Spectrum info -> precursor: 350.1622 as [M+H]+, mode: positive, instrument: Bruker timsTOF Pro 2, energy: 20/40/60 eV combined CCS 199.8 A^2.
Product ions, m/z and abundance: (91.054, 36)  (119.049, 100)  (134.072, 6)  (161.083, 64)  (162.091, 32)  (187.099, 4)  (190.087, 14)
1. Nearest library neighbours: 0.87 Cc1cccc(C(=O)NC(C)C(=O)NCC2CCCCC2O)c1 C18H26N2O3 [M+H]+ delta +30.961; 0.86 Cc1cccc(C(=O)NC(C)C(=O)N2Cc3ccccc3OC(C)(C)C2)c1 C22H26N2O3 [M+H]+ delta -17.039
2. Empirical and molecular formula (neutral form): C19H19N5O2
3. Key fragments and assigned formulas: 190.087 C11H12NO2+; 162.091 C10H12NO+; 161.083 C8H9N4+; 119.049 C8H7O+; 91.054 C7H7+
4. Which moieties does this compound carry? amide; benzene ring
5. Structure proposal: Cc1cccc(C(=O)NC(C)C(=O)Nc2ccc(-c3nnc[nH]3)cc2)c1
